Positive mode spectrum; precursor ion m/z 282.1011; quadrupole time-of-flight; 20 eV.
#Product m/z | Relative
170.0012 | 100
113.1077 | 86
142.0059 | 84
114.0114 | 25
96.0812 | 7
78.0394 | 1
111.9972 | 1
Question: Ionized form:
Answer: [M+H]+
Question: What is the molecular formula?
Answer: C13H16ClN3O2
Question: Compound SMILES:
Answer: c1(Cl)ccn(Cc2nc(CCC(C)C)no2)c(=O)c1
Question: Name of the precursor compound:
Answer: 4-chloro-1-{[3-(3-methylbutyl)-1,2,4-oxadiazol-5-yl]methyl}-1,2-dihydropyridin-2-one
